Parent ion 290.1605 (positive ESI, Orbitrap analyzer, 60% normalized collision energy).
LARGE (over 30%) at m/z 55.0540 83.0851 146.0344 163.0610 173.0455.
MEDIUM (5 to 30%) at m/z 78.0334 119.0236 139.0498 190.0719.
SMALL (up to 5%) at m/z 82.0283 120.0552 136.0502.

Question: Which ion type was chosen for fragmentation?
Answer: [M+H]+
Question: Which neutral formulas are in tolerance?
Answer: C14H27NOS2 (-0.6 ppm), C9H20ClN9 (+0.7 ppm), C14H19N5O2 (-2.3 ppm); 6 CHNOPSFCl formulas within 5 ppm
Question: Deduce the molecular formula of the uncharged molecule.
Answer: C14H19N5O2
Question: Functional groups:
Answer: amide, alcohol, pyridine
Question: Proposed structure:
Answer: CC(C)(O)C(C)(C)NC(=O)c1ccc(-n2cncn2)nc1
